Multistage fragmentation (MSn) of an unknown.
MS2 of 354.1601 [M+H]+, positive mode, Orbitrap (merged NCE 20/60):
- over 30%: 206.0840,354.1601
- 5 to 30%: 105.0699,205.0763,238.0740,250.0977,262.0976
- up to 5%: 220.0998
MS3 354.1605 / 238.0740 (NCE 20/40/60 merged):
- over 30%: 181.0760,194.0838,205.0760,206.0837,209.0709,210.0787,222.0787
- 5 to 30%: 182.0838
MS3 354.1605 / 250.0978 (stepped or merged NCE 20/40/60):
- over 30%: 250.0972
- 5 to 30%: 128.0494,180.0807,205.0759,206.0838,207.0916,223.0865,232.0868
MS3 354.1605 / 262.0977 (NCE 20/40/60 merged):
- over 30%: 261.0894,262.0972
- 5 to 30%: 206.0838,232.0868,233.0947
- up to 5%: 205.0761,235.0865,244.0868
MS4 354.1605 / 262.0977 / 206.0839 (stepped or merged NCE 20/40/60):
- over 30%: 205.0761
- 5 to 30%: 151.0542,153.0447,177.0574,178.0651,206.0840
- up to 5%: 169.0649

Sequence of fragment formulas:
C23H20N3O+, minus C8H8 gives C15H12N3O+
C23H20N3O+, minus C7H8 gives C16H12N3O+, minus C2H2NO gives C14H10N2+
Neutral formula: C23H19N3O. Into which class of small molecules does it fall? Quinolines and derivatives / Quinoline carboxamides. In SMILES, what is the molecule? c1cccc2c(C(=O)NCCc3ccccc3)cc(-c3cccnc3)nc12.
